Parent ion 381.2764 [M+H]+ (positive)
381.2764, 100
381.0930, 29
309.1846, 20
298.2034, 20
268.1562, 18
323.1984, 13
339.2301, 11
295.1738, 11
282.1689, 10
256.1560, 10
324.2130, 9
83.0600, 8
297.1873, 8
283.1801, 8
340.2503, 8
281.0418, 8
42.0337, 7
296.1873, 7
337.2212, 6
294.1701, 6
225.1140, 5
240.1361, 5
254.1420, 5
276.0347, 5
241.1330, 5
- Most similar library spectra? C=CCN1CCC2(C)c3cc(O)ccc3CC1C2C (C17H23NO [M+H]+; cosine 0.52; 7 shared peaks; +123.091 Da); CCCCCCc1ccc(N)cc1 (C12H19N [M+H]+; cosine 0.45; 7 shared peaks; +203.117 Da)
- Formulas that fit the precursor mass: C19H41O5P (-0.1 ppm), C22H32N6 (+0.7 ppm), C19H33FN6O (-2.3 ppm), C14H36N8O2S (+2.4 ppm); 14 CHNOPSFCl formulas within 5 ppm
- Elemental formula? C22H32N6
- Fragment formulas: 339.2301 C19H27N6+, 323.1984 C18H23N6+, 296.1873 C17H22N5+, 268.1562 C15H18N5+, 42.0337 C2H4N+
- Output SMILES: CCCN(CCC)c1cc(C)nc2c(-c3cnc(N(C)C)cc3C)c(C)nn12
- MS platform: Orbitrap ID-X
- Which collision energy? merged NCE 20/60
